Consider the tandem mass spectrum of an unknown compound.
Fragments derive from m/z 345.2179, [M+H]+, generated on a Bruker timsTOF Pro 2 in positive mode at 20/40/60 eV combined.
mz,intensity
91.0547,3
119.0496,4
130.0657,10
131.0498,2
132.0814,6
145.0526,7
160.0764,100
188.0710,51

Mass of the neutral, [M+H]+ basis: 345.2179 - 1.0073 = 344.2106 Da
There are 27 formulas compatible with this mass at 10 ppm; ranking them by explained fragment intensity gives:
C20H28N2O3 +1.8 ppm, 100%
C16H24N8O +9.6 ppm, 72%
C15H29ClN6O +4.3 ppm, 29%
Scoring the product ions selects C20H28N2O3 (mass error +1.8 ppm, RDBE 8).
Explained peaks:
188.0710 C11H10NO2+, loss of C9H19NO
160.0764 C10H10NO+, loss of C10H19NO2
145.0526 C9H7NO+, loss of C11H22NO2
132.0814 C9H10N+, loss of C11H19NO3
130.0657 C9H8N+, loss of C11H21NO3
119.0496 C8H7O+, loss of C12H22N2O2
Interpreted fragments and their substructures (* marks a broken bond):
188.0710 *C(=O)CN1CCc2ccccc2C1=O
160.0764 *CN1CCc2ccccc2C1=O
145.0526 *N1CCc2ccccc2C1=O
119.0496 *Cc1ccccc1C(*)=O
The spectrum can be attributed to N-(2,2-diethyl-3-methoxycyclobutyl)-2-(1-oxo-1,2,3,4-tetrahydroisoquinolin-2-yl)acetamide, C20H28N2O3, CCC1(CC)C(NC(=O)CN2CCc3ccccc3C2=O)CC1OC.
